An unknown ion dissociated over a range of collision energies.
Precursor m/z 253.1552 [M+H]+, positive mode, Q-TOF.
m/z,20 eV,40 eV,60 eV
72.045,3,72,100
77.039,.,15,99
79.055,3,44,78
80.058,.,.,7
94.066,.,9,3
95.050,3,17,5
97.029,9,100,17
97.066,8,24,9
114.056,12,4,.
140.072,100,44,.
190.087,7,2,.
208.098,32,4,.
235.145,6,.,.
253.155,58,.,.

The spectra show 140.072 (C7H10NO2+) as the strongest signal at low energy, with 72.045 (C3H6NO+) taking its place at high energy.
Fragment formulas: 208.098 C11H14NO3+, 140.072 C7H10NO2+, 114.056 C5H8NO2+, 97.066 C6H9O+, 97.029 C5H5O2+, 95.050 C6H7O+, 79.055 C6H7+, 77.039 C6H5+
So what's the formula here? C13H20N2O3
Enter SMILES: CN(C)C(=O)C1(C(=O)NC2CC3CCC2O3)CC1
